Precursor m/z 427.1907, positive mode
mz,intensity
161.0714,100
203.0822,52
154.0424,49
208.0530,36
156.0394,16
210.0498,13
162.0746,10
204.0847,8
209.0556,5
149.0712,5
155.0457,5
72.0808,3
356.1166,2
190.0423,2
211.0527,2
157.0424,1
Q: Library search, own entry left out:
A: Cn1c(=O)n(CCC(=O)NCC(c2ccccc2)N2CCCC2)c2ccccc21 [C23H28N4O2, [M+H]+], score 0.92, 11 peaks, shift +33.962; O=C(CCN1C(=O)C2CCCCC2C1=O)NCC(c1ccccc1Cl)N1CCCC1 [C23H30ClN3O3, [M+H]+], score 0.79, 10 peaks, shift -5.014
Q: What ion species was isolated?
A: [M+H]+
Q: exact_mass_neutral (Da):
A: 426.1823
Q: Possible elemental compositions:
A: C12H30Cl2F2N8O2 (-0.6 ppm), C23H27ClN4O2 (+2.7 ppm), C16H29F3N6S2 (-3.0 ppm), C23H26F4O3 (+3.8 ppm); 154 CHNOPSFCl formulas within 10 ppm
Q: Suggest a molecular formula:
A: C23H27ClN4O2
Q: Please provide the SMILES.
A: Cn1c(=O)n(CCC(=O)NCC(c2ccccc2Cl)N2CCCC2)c2ccccc21
Q: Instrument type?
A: Bruker timsTOF Pro 2
Q: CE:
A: 40 eV
Q: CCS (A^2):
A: 195.6
